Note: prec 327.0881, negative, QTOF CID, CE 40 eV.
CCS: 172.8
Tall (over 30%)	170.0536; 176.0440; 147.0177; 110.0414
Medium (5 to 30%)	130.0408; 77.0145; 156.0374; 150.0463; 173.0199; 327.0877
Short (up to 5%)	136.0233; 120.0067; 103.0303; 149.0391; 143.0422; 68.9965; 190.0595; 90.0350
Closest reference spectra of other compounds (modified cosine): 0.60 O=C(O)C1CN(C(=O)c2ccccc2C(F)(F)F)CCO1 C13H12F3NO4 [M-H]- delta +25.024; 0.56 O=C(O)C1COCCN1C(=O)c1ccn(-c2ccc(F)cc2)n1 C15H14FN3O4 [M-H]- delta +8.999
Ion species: [M-H]-
Q: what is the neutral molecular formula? C14H12F4N4O
Main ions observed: 176.0440 C6H5F3N3-, 170.0536 C7H6F2N3-, 147.0177 C5H2F3N2-
Identify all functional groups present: amide, benzene ring, pyrimidine, trifluoromethyl, aryl fluoride
SMILES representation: CN(CC(=O)Nc1cccc(F)c1)c1nccc(C(F)(F)F)n1
